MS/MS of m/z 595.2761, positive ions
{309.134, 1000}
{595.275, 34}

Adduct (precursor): [2M+Na]+. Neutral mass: 286.1430. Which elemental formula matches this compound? C15H18N4O2. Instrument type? Bruker timsTOF Pro 2. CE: 20 eV. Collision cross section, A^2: 235.7.
